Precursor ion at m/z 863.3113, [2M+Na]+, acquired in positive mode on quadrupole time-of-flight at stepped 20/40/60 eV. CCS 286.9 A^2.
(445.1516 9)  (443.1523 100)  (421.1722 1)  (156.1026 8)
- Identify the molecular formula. C23H24N4O2S
